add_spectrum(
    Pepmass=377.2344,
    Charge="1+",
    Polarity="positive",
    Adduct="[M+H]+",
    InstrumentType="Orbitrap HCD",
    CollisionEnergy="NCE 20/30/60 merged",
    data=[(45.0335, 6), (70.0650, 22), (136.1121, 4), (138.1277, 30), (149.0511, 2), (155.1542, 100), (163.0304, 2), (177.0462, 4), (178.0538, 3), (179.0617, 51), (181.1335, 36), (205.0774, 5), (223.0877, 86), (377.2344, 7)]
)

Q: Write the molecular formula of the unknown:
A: C20H29FN4O2
Q: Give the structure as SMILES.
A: O=C(Nc1cc(F)cc(N2CCOCC2)c1)N1CCC(C2CCCN2)CC1
